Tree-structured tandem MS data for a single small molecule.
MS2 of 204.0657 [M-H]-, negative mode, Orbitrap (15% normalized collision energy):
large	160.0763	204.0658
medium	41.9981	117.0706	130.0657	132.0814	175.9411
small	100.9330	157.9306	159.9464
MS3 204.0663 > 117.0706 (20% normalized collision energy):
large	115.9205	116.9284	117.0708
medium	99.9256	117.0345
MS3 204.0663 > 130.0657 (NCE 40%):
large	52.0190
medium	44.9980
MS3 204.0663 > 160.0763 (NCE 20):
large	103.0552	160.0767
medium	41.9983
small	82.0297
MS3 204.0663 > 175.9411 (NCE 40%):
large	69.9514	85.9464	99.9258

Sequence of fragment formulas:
C11H10NO3- -(C2H2O3)-> C9H8N-
C11H10NO3- -(CO2)-> C10H10NO-
Question: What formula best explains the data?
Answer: C11H11NO3
Question: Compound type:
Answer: Carboxylic acids and derivatives / Amino acids, peptides, and analogues
Question: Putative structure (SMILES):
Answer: O=C(O)CNC(=O)C=Cc1ccccc1
Question: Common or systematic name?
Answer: Cinnamoylglycine
